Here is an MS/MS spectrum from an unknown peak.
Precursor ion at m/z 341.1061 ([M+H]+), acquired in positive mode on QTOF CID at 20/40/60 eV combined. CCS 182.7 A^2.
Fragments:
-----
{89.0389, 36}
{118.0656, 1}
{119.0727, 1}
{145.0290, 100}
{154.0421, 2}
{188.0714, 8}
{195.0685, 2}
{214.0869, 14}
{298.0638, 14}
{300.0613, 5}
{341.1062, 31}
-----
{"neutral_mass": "340.0979", "precursor_ion": "C19H18ClN2O2+", "fragments": "298.0638 C17H13ClNO2+; 214.0869 C13H12NO2+; 188.0714 C11H10NO2+; 145.0290 C9H5O2+; 89.0389 C7H5+", "formula": "C19H17ClN2O2", "rdbe": "12", "groups": "amide, aniline nitrogen, benzene ring, piperazine, furan, aryl chloride", "smiles": "O=C(c1cc2ccccc2o1)N1CCN(c2ccccc2Cl)CC1", "name": "1-(1-benzofuran-2-carbonyl)-4-(2-chlorophenyl)piperazine"}
